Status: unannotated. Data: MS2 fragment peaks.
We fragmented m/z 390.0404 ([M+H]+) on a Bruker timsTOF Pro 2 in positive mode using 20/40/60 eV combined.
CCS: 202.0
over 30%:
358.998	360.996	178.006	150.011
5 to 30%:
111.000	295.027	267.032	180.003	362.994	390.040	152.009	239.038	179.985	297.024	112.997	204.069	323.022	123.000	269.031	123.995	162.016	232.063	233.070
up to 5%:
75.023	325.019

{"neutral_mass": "389.0334", "formula": "C18H13Cl2N3O3", "smiles": "CNC(=O)c1ccc(Cl)c(NC(=O)c2cc(-c3cccc(Cl)c3)no2)c1"}
